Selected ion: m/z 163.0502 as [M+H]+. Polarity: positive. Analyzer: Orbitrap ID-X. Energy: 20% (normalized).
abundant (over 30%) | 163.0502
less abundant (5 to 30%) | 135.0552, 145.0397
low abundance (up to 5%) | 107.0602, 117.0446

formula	C8H6N2O2
smiles	O=C(O)c1cc2cccn2cn1
